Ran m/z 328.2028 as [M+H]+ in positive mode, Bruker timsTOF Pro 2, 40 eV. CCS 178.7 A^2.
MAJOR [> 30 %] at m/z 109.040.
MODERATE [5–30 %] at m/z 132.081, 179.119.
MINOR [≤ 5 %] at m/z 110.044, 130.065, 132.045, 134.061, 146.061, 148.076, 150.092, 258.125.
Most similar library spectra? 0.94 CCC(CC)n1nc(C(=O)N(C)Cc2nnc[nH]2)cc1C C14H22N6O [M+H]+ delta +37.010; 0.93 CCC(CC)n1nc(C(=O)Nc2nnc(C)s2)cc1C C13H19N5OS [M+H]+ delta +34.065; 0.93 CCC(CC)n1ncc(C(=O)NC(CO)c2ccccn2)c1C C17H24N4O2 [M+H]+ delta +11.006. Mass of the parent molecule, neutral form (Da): 327.1947. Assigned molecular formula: C19H25N3O2. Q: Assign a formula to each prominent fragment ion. 179.119 C10H15N2O+, 132.081 C9H10N+, 109.040 C5H5N2O+. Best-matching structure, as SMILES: C(=O)(c1cnn(C(CC)CC)c1C)N1CC(CO)c2ccccc21.
